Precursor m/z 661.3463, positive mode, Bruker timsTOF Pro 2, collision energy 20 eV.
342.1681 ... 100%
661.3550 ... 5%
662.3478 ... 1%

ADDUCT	[2M+Na]+
FORMULA	C18H25NO4
FRAGMENTS	342.1681 C18H25NNaO4+
